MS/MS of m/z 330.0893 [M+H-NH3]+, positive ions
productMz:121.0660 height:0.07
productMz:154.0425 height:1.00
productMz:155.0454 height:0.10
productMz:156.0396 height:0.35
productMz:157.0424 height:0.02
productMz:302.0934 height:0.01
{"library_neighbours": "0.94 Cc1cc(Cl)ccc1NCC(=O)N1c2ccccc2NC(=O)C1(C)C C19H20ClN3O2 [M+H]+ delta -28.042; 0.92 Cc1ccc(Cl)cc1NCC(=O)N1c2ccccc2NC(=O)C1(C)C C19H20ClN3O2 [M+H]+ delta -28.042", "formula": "C18H19ClN2O3", "fragments": "154.0425 C8H9ClN+; 121.0660 C8H9O+", "smiles": "c1ccc(CC(=O)NC(C)(C(N)=O)c2cccc(Cl)c2)cc1OC", "instrument": "Bruker timsTOF Pro 2", "collision_energy": "20 eV", "ccs": "175.7"}
